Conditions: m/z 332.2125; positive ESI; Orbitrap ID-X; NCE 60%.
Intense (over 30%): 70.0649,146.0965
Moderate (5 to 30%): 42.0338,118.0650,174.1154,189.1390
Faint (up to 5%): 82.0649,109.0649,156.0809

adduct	[M+H]+
formula	C22H25N3
groups	tertiary amine, aniline nitrogen, benzene ring, pyridine, piperazine
name	Centhaquine
smiles	Cc1cccc(N2CCN(CCc3ccc4ccccc4n3)CC2)c1
